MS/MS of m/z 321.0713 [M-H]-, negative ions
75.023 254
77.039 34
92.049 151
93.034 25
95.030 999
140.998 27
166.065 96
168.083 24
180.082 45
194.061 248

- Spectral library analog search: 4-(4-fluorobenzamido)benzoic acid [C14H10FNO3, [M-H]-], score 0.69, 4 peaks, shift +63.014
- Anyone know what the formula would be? C15H15FN2O3S
- Predicted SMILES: CN(CC(=O)Nc1ccccc1)S(=O)(=O)c1ccccc1F
- Which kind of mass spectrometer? Bruker timsTOF Pro 2
- Energy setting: 60 eV
- Collision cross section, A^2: 179.7
